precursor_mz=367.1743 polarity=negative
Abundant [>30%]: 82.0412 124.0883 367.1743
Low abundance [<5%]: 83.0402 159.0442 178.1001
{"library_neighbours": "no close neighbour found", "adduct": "[M-H]-", "formula": "C18H23F3N4O", "rdbe": "8", "groups": "amide; tertiary amine; benzene ring; pyrazole; trifluoromethyl", "smiles": "CC(C(=O)Nc1ccnn1C(C)C)N(C)Cc1ccc(C(F)(F)F)cc1", "instrument": "Bruker timsTOF Pro 2", "collision_energy": "stepped 20/40/60 eV", "ccs": "199.3"}
